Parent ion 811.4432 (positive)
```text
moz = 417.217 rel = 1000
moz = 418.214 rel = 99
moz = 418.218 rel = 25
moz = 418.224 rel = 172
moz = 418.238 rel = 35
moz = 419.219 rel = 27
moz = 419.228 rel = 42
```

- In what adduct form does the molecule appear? [2M+Na]+
- What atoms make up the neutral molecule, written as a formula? C24H30N2O3
- Give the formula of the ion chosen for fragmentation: C48H60N4NaO6+
- Instrument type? Bruker timsTOF Pro 2
- Which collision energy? 60 eV
- CCS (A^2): 288.5
